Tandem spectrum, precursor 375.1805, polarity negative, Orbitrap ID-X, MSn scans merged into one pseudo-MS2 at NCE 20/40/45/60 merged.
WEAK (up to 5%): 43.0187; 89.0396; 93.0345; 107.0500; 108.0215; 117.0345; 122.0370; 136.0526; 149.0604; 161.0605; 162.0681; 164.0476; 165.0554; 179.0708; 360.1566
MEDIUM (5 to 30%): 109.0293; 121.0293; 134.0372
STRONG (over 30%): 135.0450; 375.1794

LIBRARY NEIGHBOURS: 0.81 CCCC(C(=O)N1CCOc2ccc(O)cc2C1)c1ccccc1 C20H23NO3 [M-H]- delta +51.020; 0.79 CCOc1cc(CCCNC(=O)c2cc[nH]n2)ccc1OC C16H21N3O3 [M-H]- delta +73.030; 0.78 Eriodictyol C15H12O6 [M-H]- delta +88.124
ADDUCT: [M-H]-
CANDIDATE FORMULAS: C21H28O6 (-2.2 ppm), C10H30ClN8O3P (+2.9 ppm), C17H29F5OS (+4.9 ppm); 35 CHNOPSFCl formulas within 5 ppm
FORMULA: C21H28O6
SMILES: COc1cc(CCC(O)CC(O)CCc2ccc(O)c(OC)c2)ccc1O
NAME: 1,7-bis(4-hydroxy-3-methoxyphenyl)heptane-3,5-diol
